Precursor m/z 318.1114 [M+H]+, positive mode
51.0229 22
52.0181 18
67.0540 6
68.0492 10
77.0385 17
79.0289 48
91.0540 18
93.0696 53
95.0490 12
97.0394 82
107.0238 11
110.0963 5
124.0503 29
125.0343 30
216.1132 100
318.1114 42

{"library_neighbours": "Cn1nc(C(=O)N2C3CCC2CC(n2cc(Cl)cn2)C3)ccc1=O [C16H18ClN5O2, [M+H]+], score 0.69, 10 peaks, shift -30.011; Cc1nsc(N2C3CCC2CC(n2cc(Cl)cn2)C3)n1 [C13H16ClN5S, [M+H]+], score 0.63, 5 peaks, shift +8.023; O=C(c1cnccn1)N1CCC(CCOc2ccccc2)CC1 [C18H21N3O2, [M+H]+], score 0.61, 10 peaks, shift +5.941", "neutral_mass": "317.1043", "candidate_formulas": "C11H21ClFNO6 (-0.1 ppm), C15H16ClN5O (-0.7 ppm), C12H19N3O5S (-1.3 ppm), C9H17F2N3O7 (+2.1 ppm), C18H14F3NO (+4.3 ppm); 28 CHNOPSFCl formulas within 5 ppm", "formula": "C15H16ClN5O", "fragments": "216.1132 C12H14N3O+; 124.0503 C5H6N3O+; 93.0696 C7H9+; 79.0289 C4H3N2+; 51.0229 C4H3+", "groups": "amide; piperidine; pyrrolidine; pyrazole; aryl chloride", "smiles": "O=C(c1cnccn1)N1C2CCC1CC(n1cc(Cl)cn1)C2", "instrument": "Orbitrap ID-X, MSn scans merged into one pseudo-MS2", "collision_energy": "stepped or merged NCE 20/30/40/60"}
